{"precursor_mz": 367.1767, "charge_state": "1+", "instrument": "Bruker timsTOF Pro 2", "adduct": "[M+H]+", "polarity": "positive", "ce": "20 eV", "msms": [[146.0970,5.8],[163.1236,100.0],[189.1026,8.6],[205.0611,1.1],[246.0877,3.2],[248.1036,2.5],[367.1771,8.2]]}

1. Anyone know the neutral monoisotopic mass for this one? 366.1692
2. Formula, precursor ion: C20H23N4O3+
3. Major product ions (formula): 246.0877 C12H12N3O3+, 189.1026 C11H13N2O+, 163.1236 C10H15N2+, 146.0970 C10H12N+
4. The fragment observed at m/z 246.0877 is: C12H12N3O3+
5. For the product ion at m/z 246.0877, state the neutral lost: C8H11N
6. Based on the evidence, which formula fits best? C20H22N4O3
7. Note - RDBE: 12
8. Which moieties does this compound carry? aniline nitrogen; urea; benzene ring
9. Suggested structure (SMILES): CN1CCN(C(=O)NCCn2c(=O)oc3ccccc32)Cc2ccccc21
